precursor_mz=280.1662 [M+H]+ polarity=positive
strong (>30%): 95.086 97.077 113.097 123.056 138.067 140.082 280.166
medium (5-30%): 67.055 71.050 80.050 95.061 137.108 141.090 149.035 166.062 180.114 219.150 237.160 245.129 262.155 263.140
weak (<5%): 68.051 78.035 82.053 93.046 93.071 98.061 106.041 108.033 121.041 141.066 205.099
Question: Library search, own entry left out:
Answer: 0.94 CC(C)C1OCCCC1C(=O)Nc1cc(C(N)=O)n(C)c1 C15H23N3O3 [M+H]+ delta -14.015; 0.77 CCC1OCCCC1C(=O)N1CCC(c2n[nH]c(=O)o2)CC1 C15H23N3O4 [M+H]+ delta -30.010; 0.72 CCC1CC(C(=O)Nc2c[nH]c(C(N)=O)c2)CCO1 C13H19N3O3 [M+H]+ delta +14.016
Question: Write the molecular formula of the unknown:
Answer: C14H21N3O3
Question: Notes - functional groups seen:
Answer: amide
Question: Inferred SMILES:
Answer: CCC1OCCCC1C(=O)Nc1cc(C(N)=O)n(C)c1
Question: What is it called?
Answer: 4-(2-ethyloxane-3-amido)-1-methyl-1H-pyrrole-2-carboxamide
Question: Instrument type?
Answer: Bruker timsTOF Pro 2
Question: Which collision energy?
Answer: stepped 20/40/60 eV
Question: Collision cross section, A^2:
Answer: 170.6
